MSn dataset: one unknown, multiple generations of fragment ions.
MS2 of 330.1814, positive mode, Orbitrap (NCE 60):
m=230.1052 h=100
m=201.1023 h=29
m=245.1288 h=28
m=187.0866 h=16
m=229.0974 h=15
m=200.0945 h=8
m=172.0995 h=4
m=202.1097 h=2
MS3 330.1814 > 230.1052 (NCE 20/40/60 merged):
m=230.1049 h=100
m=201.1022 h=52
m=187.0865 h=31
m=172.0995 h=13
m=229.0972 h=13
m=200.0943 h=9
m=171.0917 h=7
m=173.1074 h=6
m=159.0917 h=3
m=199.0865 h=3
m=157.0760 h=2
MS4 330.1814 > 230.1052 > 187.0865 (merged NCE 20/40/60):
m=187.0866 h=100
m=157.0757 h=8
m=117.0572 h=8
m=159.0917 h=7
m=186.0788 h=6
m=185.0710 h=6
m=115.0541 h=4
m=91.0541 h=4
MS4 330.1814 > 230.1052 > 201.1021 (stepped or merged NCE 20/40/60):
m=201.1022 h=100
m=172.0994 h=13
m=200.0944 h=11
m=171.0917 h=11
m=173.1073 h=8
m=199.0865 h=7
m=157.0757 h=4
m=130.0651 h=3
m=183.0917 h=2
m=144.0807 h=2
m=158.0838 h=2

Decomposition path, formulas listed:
C18H24N3O3+ -(C5H10NO)-> C13H14N2O2+ -(C2H3O)-> C11H11N2O+
C18H24N3O3+ -(C5H10NO)-> C13H14N2O2+ -(CHO)-> C12H13N2O+
{"adduct": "[M+H]+", "formula": "C18H23N3O3", "smiles": "c12cc(OC)cc(OC)c1nc(C)c1c2CN(C(=O)NC(C)C)C1", "name": "N-isopropyl-6,8-dimethoxy-4-methyl-1,3-dihydro-2H-pyrrolo[3,4-c]quinoline-2-carboxamide"}
